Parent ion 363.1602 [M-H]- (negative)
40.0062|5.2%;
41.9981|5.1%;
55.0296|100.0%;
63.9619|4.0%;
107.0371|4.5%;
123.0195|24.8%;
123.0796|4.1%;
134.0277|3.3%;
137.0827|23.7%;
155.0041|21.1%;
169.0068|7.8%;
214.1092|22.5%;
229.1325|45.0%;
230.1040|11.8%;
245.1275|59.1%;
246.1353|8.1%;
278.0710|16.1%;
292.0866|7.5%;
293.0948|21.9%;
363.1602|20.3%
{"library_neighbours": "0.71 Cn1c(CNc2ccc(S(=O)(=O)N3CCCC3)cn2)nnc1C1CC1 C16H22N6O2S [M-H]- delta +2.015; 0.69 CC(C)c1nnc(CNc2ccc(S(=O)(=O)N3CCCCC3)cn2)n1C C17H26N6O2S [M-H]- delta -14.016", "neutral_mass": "364.1681", "formula": "C16H24N6O2S", "groups": "sulfonamide, pyridine, pyrrolidine", "smiles": "CC(C)c1nnc(CNc2ccc(S(=O)(=O)N3CCCC3)cn2)n1C", "instrument": "Orbitrap ID-X", "collision_energy": "NCE 45%"}
